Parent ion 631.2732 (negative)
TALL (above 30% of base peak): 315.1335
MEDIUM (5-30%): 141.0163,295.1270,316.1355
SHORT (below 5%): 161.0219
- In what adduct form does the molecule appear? [2M-H]-
- Deduce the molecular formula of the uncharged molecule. C15H19F3N2O2
- Degrees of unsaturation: 6
- Groups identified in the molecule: amide, phenol, tertiary amine, benzene ring, piperidine, trifluoromethyl
- Propose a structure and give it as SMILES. CN1CCC(CNC(=O)c2cc(O)ccc2C(F)(F)F)CC1
- Instrument: Bruker timsTOF Pro 2
- Energy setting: 60 eV
- Collision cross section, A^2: 233.3
